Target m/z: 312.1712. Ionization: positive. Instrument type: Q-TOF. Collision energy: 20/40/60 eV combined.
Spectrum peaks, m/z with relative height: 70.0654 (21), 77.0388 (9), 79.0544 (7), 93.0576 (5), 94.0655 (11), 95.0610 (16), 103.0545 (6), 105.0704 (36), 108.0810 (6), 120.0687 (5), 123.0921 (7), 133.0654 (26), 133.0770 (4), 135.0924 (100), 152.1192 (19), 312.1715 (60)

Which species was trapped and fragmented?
[M+H]+
Formula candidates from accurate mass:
C9H23FN7O2P (+1.4 ppm), C18H21N3O2 (+1.8 ppm), C10H25N5O4S (+3.9 ppm), C11H18FN9O (+6.7 ppm), C15H25N3O2S (-9.1 ppm); 26 CHNOPSFCl formulas within 10 ppm
Top-ranked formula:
C18H21N3O2
Suggested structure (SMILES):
Cn1cc(C2CCCN2C(=O)C2COc3ccccc3C2)cn1
